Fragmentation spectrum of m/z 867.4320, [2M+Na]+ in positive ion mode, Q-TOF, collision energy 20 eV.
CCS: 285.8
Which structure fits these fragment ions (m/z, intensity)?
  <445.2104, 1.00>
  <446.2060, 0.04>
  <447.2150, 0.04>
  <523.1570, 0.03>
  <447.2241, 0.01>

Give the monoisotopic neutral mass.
422.2206
Formula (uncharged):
C25H30N2O4
Double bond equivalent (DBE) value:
12
